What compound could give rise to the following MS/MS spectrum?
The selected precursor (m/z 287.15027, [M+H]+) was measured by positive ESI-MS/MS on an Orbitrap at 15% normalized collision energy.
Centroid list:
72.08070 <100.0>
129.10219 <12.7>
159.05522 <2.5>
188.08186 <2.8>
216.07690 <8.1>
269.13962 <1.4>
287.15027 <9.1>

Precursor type [M+H]+; M(neutral) = 287.15027 - 1.0073 = 286.1430 Da.
12 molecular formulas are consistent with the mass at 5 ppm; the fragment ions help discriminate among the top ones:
C15H18N4O2 +0.1 ppm, 100%
C7H20ClFN8O -0.9 ppm, 98%
C12H19FN4O3 -3.9 ppm, 88%
C10H18F4N4O +4.6 ppm, 88%
Record: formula C15H18N4O2; mass accuracy +0.1 ppm; RDBE 9; chosen by fragment support.
Which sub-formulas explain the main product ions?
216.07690 C11H10N3O2+, loss of pyrrolidine (C4H9N)
129.10219 C6H13N2O+, loss of C9H6N2O
72.08070 C4H10N+, loss of C11H9N3O2
Structure: O=C(Cc1ccc2[nH]ncc2c1)NCC(=O)N1CCCC1 (C15H18N4O2).
